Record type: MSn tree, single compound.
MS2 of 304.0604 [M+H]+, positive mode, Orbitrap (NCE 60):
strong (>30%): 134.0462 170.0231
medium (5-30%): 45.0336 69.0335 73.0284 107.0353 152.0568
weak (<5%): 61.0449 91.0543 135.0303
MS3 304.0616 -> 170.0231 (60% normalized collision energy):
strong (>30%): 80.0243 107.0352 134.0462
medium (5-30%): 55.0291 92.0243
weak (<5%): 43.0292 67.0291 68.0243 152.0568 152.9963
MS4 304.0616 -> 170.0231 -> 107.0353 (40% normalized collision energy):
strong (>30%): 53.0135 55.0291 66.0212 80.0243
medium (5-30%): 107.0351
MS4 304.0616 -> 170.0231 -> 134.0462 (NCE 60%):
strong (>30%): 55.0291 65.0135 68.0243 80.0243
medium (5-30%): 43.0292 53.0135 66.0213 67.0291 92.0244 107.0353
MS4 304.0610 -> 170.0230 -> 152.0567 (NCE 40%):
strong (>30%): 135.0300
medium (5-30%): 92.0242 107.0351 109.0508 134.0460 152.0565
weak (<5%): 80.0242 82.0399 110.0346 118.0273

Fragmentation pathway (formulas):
C10H12ClFN5O3+ -(C5H7FO3)-> C5H5ClN5+ -(ClH)-> C5H4N5+
Deduce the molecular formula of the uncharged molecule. C10H11ClFN5O3. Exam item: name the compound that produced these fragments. Clofarabine. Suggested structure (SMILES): Nc1nc(Cl)nc2c1ncn2C1OC(CO)C(O)C1F.
